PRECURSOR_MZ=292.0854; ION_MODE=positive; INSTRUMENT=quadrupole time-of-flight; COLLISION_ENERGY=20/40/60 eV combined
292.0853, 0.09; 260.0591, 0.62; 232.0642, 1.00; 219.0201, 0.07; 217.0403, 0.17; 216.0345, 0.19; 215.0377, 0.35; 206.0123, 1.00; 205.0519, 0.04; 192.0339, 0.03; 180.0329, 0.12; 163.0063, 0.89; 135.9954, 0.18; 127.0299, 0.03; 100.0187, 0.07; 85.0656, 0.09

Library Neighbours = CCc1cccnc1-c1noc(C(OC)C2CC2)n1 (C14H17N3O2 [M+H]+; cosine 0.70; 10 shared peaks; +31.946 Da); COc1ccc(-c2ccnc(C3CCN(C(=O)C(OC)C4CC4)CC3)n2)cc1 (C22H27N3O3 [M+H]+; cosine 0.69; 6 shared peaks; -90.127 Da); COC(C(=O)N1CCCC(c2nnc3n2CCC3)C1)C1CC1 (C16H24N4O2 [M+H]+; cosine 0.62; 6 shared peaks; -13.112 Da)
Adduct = [M+H]+
Candidate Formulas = C14H14ClN3O2 (+2.3 ppm), C12H10F5N3 (-4.7 ppm), C8H14F4N3O2P (+7.4 ppm), C9H11F6N3O (-8.6 ppm); 45 CHNOPSFCl formulas within 10 ppm
Formula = C14H14ClN3O2
Groups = amide, methoxy, pyridine, aryl chloride
Smiles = c1cc(NC(=O)C(OC)C2CC2)nc2ncc(Cl)cc12
